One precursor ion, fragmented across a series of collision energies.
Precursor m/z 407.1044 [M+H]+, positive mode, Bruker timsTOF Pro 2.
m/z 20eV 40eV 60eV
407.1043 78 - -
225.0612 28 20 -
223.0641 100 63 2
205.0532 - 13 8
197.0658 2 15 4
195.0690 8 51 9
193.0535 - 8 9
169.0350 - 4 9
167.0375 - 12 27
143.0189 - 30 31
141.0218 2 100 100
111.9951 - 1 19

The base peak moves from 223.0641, C11H12ClN2O+, at the lowest energy to 141.0218, C6H6ClN2+, at the highest.
{"formula": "C19H20Cl2N4O2", "smiles": "CC(=O)Nc1cc(NC(=O)C2CCN(c3ccc(Cl)cn3)CC2)ccc1Cl"}
